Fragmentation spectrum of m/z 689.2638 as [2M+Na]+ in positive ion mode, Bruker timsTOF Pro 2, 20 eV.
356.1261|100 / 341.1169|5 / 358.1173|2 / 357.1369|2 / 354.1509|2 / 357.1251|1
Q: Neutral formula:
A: C16H20ClN5O
